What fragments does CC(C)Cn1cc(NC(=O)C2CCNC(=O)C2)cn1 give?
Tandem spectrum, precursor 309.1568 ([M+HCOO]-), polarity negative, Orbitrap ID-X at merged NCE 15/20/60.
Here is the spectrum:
41.998:8 [CNO-] 44.998:32 108.020:3 [C4H2N3O-] 124.040:5 [C6H6NO2-] 219.102:2 263.151:100 [C13H19N4O2-]
